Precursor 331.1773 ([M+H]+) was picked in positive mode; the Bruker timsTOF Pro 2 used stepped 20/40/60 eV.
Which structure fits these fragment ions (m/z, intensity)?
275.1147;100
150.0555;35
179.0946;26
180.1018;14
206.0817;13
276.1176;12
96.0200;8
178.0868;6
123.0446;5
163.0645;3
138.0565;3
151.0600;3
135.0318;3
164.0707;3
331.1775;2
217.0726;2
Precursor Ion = C17H23N4O3+
Fragments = 275.1147 C13H15N4O3+, 206.0817 C11H12NO3+, 180.1018 C10H14NO2+, 179.0946 C8H11N4O+, 178.0868 C10H12NO2+, 150.0555 C8H8NO2+, 123.0446 C7H7O2+, 96.0200 C3H2N3O+
Formula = C17H22N4O3
Rdbe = 9
Groups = amide; methoxy; benzene ring
Smiles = COc1ccc2c(c1)N(C(=O)c1ncn(C(C)(C)C)n1)CC(C)O2
Name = 4-(1-tert-butyl-1H-1,2,4-triazole-3-carbonyl)-6-methoxy-2-methyl-3,4-dihydro-2H-1,4-benzoxazine
